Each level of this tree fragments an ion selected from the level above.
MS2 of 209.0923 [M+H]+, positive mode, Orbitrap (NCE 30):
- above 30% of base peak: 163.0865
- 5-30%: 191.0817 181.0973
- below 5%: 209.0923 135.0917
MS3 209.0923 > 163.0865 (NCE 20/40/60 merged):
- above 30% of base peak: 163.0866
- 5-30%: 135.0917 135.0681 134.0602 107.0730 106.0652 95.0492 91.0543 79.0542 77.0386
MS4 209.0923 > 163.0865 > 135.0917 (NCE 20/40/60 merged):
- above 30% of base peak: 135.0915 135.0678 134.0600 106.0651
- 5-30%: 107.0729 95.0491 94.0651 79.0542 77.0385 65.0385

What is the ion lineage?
C10H13N2O3+ -(CH2O2)-> C9H11N2O+ -(CO)-> C8H11N2+
formula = C10H12N2O3
smiles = C1CCCc2cnn(CC(=O)O)c(=O)c21
